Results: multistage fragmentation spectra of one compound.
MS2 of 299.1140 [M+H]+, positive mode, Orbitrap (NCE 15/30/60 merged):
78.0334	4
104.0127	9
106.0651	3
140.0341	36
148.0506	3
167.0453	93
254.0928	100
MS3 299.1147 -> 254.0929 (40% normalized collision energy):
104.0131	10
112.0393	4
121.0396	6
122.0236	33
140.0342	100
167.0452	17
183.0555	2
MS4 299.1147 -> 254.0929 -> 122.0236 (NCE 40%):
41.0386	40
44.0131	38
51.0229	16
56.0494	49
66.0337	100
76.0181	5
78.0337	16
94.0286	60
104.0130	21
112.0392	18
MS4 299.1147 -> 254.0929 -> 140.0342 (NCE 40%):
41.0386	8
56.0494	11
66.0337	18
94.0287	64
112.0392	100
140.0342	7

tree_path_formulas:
C15H15N4O3+ -(CH3NO)-> C14H12N3O2+
1. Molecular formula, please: C15H14N4O3
2. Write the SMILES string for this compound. NC(=O)c1cccc(C(=O)NC(C(N)=O)c2ccccc2)n1
